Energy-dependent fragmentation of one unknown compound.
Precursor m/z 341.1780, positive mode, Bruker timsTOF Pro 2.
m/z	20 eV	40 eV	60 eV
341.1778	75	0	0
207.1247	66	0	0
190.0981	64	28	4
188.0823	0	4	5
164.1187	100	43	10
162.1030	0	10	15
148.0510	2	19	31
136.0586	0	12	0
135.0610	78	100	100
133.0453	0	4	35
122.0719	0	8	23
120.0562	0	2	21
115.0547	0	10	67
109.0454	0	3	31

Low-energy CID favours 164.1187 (C9H14N3+), whereas high-energy CID favours 135.0610 (C9H8F+).
Which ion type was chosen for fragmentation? [M+H]+. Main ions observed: 207.1247 C10H15N4O+, 190.0981 C10H12N3O+, 164.1187 C9H14N3+, 162.1030 C9H12N3+, 148.0510 C7H6N3O+, 135.0610 C9H8F+, 133.0453 C9H6F+, 120.0562 C6H6N3+. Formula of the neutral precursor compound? C19H21FN4O. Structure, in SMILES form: O=C(Nc1cccnc1N1CCCC1)NC1CCc2cc(F)ccc21.
